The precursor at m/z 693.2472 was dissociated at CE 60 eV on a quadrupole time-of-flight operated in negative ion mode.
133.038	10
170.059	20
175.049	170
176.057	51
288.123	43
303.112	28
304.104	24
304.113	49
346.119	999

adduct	[2M-H]-
formula	C20H17N3O3
precursor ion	C40H33N6O6-
groups	amide, benzene ring, pyridine
smiles	CC(=O)Nc1cccc(NC(=O)c2cccc(Oc3ccncc3)c2)c1
